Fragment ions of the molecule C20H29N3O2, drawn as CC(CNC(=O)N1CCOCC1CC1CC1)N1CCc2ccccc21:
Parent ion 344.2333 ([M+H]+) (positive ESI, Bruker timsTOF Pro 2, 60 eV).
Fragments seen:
"Peak m/z","Height","annotation"
"70.029","299","C3H4NO+"
"79.054","196","C6H7+"
"81.070","173","C6H9+"
"84.044","145","C4H6NO+"
"86.060","804","C4H8NO+"
"118.066","592","C8H8N+"
"119.074","999","C8H9N+"
"127.088","86","C6H11N2O+"
"140.108","97","C8H14NO+"
"145.089","112","C10H11N+"
"160.112","106","C11H14N+"
"225.161","71","C12H21N2O2+"
